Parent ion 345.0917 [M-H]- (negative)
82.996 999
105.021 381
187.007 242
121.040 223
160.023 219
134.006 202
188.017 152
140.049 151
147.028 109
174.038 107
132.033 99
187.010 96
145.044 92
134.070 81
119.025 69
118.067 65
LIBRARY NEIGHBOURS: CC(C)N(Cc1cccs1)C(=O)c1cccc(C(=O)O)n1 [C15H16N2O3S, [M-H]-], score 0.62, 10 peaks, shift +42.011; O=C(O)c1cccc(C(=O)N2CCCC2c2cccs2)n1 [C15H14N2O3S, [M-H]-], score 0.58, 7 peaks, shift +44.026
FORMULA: C17H18N2O4S
FRAGMENTS: 160.023 C9H6NS-, 147.028 C9H7S-, 134.006 C7H4NS-, 121.040 C6H5N2O-, 82.996 C4H3S-
SMILES: C(=O)(O)c1cccc(C(=O)N(Cc2cccs2)CC2CCCO2)n1
INSTRUMENT: Bruker timsTOF Pro 2
COLLISION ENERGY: 60 eV
CCS: 184.2
